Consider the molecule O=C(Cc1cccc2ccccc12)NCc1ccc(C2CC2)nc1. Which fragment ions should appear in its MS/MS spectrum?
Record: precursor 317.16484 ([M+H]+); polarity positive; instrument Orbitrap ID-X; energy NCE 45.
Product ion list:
[132.08037,100] (C9H10N+),[317.16528,34] (C21H21N2O+),[149.10700,15] (C9H13N2+),[141.06947,14] (C11H9+),[175.08632,7] (C10H11N2O+),[133.08821,5] (C9H11N+),[117.05690,5] (C8H7N+),[131.07255,5] (C9H9N+)
